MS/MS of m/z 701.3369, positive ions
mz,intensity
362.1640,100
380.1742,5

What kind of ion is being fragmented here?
[2M+Na]+
Formula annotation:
C20H22FN3O
MS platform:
Bruker timsTOF Pro 2
Collision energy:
20 eV
CCS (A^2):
260.6
